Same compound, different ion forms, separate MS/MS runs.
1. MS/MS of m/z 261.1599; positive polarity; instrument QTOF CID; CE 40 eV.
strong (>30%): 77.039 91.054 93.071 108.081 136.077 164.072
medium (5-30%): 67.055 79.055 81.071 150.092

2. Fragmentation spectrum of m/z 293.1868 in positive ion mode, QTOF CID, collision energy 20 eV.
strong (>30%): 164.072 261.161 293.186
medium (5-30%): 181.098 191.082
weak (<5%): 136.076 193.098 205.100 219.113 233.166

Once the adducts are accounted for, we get 292.1788 from 261.1599 as [M+H-CH3OH]+, 292.1795 from 293.1868 as [M+H]+.
From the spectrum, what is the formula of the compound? C16H24N2O3. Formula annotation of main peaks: from the [M+H]+ precursor, 261.161 C15H21N2O2+, 193.098 C10H13N2O2+, 191.082 C10H11N2O2+, 181.098 C9H13N2O2+, 164.072 C9H10NO2+. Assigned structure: COC(C)(CNC(=O)c1cc(O)nc(C(C)C)c1)C1CC1. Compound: N-(2-cyclopropyl-2-methoxypropyl)-2-hydroxy-6-(propan-2-yl)pyridine-4-carboxamide.
